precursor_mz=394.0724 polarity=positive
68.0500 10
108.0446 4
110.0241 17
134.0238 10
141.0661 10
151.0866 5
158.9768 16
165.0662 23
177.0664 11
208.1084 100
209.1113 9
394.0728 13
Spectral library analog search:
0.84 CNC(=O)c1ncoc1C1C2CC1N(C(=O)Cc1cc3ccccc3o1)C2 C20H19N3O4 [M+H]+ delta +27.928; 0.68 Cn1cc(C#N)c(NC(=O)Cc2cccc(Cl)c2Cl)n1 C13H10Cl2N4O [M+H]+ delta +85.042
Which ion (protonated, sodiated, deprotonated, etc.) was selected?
[M+H]+
Which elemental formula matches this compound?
C18H17Cl2N3O3
Major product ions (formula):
208.1084 C10H14N3O2+; 177.0664 C9H9N2O2+; 165.0662 C8H9N2O2+; 158.9768 C7H5Cl2+; 110.0241 C5H4NO2+
Enter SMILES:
CNC(=O)c1ncoc1C1C2CC1N(C(=O)Cc1ccc(Cl)cc1Cl)C2
MS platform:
Bruker timsTOF Pro 2
Collision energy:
20/40/60 eV combined
Collision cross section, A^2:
178.9
